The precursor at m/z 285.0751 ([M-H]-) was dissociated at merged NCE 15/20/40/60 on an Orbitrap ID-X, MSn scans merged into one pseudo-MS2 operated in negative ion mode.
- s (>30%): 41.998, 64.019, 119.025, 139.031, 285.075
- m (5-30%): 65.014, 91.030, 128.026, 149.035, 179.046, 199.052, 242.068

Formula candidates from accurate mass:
C9H11FN6O4 (-0.7 ppm), C10H23O3PS2 (-0.9 ppm), C17H15FOS (-1.4 ppm), C14H13F3O3 (+2.4 ppm); 22 CHNOPSFCl formulas within 5 ppm
Write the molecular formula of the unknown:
C9H11FN6O4
Which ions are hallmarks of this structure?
41.998 = cyanate
Functional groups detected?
alcohol; pyrimidine; aryl fluoride
Give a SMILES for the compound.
Nc1nc(=O)n(C2OC(CO)C(N=[N+]=[N-])C2O)cc1F
